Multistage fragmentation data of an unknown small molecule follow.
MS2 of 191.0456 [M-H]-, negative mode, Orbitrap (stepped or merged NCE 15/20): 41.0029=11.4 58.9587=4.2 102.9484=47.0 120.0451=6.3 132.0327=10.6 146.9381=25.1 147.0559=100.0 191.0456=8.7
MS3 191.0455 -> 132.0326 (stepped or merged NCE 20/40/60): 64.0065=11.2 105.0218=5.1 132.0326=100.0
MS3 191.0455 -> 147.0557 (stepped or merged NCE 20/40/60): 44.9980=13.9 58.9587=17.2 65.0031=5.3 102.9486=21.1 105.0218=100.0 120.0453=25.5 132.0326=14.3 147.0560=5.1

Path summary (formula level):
C9H7N2O3- -(C2H3O2)-> C7H4N2O-
C9H7N2O3- -(CO2)-> C8H7N2O-
Q: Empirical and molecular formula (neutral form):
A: C9H8N2O3
Q: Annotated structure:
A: Cn1cc(-c2ccc(C(=O)O)o2)cn1
